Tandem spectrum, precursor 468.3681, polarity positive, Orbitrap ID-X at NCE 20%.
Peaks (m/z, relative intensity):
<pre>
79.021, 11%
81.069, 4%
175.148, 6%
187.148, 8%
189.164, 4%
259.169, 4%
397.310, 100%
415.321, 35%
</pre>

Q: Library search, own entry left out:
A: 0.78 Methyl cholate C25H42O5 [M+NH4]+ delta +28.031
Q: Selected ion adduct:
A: [M+NH4]+
Q: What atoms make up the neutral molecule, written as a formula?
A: C27H46O5
Q: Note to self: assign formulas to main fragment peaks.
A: 415.321 C27H43O3+, 397.310 C27H41O2+, 259.169 C17H23O2+, 189.164 C14H21+, 187.148 C14H19+, 175.148 C13H19+, 81.069 C6H9+
Q: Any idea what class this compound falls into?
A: Lipids and lipid-like molecules > Steroids and steroid derivatives > Bile acids, alcohols and derivatives
Q: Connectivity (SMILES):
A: C1(O)C(CC)C2CC(O)CCC2(C)C2CC(O)C3(C)C(C(C)CC(C)C(=O)O)CCC3C12
